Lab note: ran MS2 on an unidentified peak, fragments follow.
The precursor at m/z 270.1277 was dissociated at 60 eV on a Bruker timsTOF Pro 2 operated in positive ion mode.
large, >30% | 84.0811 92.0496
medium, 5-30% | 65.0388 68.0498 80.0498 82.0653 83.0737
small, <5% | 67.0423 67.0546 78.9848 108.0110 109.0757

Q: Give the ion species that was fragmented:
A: [M+H]+
Q: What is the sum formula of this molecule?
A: C12H19N3O2S
Q: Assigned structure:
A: CS(=O)(=O)N1CCC(NCc2ccccn2)CC1
